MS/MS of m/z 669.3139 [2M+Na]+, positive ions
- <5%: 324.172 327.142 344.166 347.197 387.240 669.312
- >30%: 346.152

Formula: C19H21N3O2
Fragments: 346.152 C19H21N3NaO2+
Rdbe: 11
Instrument: Bruker timsTOF Pro 2
Collision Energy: 20 eV
Ccs: 250.2
